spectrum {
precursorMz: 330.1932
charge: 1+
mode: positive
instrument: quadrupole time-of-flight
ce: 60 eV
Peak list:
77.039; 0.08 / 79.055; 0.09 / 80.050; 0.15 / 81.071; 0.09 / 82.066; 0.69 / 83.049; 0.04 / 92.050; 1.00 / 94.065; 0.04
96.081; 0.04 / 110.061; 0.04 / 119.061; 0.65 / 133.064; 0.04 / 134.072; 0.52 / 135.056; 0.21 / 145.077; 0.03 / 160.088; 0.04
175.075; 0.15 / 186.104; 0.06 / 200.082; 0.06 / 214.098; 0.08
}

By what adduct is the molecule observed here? [M+H]+
Possible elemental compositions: C14H24FN5O3 (-1.2 ppm), C17H23N5O2 (+2.3 ppm), C15H28N3O3P (-2.7 ppm); 27 CHNOPSFCl formulas within 10 ppm
Neutral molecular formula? C17H23N5O2
Assign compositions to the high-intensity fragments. 135.056 C7H7N2O+, 134.072 C7H8N3+, 119.061 C7H7N2+, 92.050 C6H6N+, 82.066 C5H8N+, 81.071 C6H9+, 80.050 C5H6N+, 79.055 C6H7+
Unsaturation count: 9
Annotated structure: CCNC(=O)N1CCC(Cc2nc(-c3cccc(C)n3)no2)CC1
